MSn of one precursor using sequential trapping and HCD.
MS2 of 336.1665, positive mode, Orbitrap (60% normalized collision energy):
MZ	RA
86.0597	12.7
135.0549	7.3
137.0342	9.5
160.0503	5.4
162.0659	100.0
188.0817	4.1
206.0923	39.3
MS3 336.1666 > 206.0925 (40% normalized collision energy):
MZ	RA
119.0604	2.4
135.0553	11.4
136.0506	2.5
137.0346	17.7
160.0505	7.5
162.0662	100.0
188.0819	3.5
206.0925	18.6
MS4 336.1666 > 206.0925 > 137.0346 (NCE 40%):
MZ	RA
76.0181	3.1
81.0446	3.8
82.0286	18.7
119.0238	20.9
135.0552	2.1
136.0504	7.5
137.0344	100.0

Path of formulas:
C15H22N5O4+ -(C5H10N2O2)-> C10H12N3O2+ -(C4H7N)-> C6H5N2O2+
1. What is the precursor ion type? [M+H]+
2. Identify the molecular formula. C15H21N5O4
3. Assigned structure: NC(=O)C1CN(C(=O)Nc2ccc(N3CCOCC3)nc2)CCO1
